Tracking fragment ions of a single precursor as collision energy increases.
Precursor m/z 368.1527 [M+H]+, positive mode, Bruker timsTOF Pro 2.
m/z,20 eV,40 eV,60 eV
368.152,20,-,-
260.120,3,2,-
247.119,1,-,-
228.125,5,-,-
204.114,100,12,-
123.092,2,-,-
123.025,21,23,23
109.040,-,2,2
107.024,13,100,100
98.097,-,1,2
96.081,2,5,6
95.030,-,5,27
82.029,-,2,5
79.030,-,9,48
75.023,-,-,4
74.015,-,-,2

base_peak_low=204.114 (C11H14N3O+); base_peak_high=107.024 (C5H3N2O+)
fragments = 204.114 C11H14N3O+; 107.024 C5H3N2O+; 95.030 C6H4F+; 79.030 C4H3N2+
formula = C19H18FN5O2
smiles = O=C(c1cncnc1)N1CCCCCC1c1noc(-c2ccc(F)cc2)n1
